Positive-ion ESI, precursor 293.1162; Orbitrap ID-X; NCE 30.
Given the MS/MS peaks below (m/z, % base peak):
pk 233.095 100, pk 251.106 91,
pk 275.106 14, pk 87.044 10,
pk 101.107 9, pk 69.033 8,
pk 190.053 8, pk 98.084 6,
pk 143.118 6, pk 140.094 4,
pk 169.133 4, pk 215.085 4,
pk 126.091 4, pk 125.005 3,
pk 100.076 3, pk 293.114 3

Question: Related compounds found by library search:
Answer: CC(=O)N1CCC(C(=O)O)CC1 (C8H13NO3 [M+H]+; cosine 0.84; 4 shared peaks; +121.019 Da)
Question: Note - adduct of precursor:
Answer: [M+H]+
Question: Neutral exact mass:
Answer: 292.1093
Question: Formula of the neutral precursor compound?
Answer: C11H20N2O5S
Question: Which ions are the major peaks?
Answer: 275.106 C11H19N2O4S+, 251.106 C9H19N2O4S+, 233.095 C9H17N2O3S+
Question: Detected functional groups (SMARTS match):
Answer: carboxylic acid, amide, sulfonamide
Question: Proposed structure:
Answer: CC(=O)N1CCCN(S(=O)(=O)CCCC(=O)O)CC1
